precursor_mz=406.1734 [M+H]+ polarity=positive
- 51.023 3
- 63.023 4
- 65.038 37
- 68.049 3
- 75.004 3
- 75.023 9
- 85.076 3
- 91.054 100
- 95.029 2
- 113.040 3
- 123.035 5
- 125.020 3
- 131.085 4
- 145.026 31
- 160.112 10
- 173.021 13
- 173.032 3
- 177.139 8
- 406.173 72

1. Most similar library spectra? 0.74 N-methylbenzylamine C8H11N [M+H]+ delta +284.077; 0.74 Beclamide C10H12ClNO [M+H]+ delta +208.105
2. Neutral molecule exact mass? 405.1664
3. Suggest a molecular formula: C21H22F3N3O2
4. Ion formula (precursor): C21H23F3N3O2+
5. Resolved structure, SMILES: O=C(CNC(=O)c1cccc(C(F)(F)F)c1)NC1CCN(Cc2ccccc2)C1
6. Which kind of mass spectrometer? Orbitrap ID-X, MSn scans merged into one pseudo-MS2
7. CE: NCE 20/40/45/60 merged
